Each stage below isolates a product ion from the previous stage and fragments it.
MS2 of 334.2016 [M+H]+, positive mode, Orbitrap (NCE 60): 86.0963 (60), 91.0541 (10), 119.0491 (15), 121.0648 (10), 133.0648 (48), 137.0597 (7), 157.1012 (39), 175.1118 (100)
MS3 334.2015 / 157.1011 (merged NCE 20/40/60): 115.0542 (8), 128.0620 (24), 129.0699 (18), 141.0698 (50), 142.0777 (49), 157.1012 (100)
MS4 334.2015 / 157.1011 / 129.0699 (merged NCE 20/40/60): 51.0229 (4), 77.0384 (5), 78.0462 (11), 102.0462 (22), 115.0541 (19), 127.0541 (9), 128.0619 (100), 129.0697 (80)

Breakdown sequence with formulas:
C19H28NO4+, minus C7H15NO4 gives C12H13+, minus C2H4 gives C10H9+
1. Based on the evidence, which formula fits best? C19H27NO4
2. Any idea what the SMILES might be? CC(C)CC(NC(=O)Cc1ccc2c(c1)CCC(C)(C)O2)C(=O)O
